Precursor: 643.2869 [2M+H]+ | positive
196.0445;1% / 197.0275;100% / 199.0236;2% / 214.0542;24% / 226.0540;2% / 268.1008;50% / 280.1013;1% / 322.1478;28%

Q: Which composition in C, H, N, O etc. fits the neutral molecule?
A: C17H23NO3S
Q: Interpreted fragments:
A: 322.1478 C17H24NO3S+, 268.1008 C13H18NO3S+, 214.0542 C9H12NO3S+, 197.0275 C9H9O3S+
Q: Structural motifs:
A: amide, sulfone, benzene ring
Q: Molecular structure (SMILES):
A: Cc1ccc(C(=O)N(C2CCC2)C2CCC2)cc1S(C)(=O)=O
Q: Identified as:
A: N,N-dicyclobutyl-3-methanesulfonyl-4-methylbenzamide
Q: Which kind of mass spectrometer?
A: Bruker timsTOF Pro 2
Q: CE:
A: 60 eV
Q: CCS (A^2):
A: 243.0
